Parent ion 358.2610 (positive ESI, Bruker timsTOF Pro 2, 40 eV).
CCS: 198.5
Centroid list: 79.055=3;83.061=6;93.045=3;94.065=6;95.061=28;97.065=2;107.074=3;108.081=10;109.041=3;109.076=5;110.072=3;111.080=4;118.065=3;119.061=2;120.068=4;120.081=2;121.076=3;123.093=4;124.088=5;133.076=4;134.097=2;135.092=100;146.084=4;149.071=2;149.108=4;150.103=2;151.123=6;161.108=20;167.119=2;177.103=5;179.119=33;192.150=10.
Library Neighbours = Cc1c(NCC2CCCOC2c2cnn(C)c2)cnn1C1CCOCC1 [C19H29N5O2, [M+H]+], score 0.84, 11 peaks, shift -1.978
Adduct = [M+H]+
Neutral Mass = 357.2529
Formula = C20H31N5O
Fragments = 192.150 C11H18N3+, 179.119 C10H15N2O+, 161.108 C10H13N2+, 135.092 C8H11N2+, 95.061 C5H7N2+
Smiles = Cn1cc(C2OCCCC2CNc2cn(C)nc2C2CCCCC2)cn1
